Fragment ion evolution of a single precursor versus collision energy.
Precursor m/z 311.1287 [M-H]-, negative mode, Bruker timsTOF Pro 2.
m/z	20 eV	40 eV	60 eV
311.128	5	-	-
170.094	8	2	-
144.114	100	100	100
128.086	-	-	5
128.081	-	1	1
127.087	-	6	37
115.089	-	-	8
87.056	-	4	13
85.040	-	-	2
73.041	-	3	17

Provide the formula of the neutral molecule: C14H21ClN4O2. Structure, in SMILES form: C(NC(=O)NCc1ccc(Cl)cc1)C(=O)NCC(C)(C)N.
